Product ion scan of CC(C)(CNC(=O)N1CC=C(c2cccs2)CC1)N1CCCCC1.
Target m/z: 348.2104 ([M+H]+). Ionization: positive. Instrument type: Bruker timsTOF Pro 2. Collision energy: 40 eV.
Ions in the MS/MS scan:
abundant (over 30%): 192.048 [C10H10NOS+], 127.087 [C6H11N2O+], 163.022 [C9H7OS+], 149.043 [C9H9S+], 135.027 [C8H7S+]
less abundant (5 to 30%): 263.122 [C14H19N2OS+], 86.097 [C5H12N+], 85.041 [C3H5N2O+], 183.150 [C10H19N2O+], 84.082 [C5H10N+], 115.055, 134.019 [C8H6S+], 137.043 [C8H9S+]
low abundance (up to 5%): 164.053 [C9H10NS+], 123.027 [C7H7S+]
Ion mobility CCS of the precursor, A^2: 190.2
